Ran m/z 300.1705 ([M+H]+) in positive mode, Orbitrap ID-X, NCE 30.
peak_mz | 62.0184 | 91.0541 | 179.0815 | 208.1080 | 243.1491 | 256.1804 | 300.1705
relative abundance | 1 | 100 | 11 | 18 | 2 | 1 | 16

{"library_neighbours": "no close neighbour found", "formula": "C17H21N3O2", "fragments": "208.1080 C10H14N3O2+, 179.0815 C9H11N2O2+, 91.0541 C7H7+", "diagnostic_ions": "91.0541 = benzyl/tropylium", "smiles": "C(c1ccccc1)n1c(N2CCCCC2)cc(=O)n(C)c1=O"}
